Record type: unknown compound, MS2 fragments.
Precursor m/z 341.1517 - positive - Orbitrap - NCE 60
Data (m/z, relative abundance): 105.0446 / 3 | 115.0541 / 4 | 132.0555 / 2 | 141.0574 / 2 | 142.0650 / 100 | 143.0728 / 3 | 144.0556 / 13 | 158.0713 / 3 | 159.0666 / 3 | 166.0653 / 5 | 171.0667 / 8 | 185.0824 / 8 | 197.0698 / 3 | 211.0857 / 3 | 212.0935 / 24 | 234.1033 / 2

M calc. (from [M+H]+): 341.1517 - 1.0073 = 340.1444 Da
With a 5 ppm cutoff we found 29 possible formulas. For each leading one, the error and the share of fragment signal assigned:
C17H25FN2S2 +0.3 ppm, 85%
C17H17FN6O -1.1 ppm, 100%
C20H16N6 +2.3 ppm, 100%
C16H21FN2O5 +2.9 ppm, 85%
C19H21ClN4 -3.1 ppm, 84%
Candidate C20H16N6 preferred (+2.3 ppm, RDBE 16); candidates such as C17H17FN6O achieve the same coverage only with more heteroatom kinds.
Interpreting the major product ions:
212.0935 C11H10N5+, loss of C9H7N
197.0698 C10H7N5+, loss of C10H10N
143.0728 C10H9N+, loss of C10H8N5
142.0650 C10H8N+, loss of C10H9N5
Fragment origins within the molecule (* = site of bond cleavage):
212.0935 *Cc1cnc2ccc(-c3cnn(C)c3)nn12
197.0698 *c1cnc2ccc(-c3cnn(C)c3)nn12
143.0728 *Cc1ccc2ncccc2c1
142.0650 *Cc1ccc2ncccc2c1
Identified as NVP-BVU972 (C20H16N6); SMILES: c1ccc2cc(Cc3cnc4ccc(-c5cnn(C)c5)nn34)ccc2n1
Compound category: Organoheterocyclic compounds / Quinolines and derivatives
